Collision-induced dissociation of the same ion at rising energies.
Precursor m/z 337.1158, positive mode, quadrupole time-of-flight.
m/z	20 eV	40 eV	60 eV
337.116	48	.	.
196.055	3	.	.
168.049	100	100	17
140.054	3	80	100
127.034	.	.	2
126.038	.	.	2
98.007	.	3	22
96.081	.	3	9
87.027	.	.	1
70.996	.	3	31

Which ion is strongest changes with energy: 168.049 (C8H10NOS+) at the low end, 140.054 (C7H10NS+) at the high end.
Adduct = [M+H]+
Formula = C15H20N4OS2
Smiles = C1CN(C(=O)c2sc(C(C)C)nc2C)CCN1c1nccs1
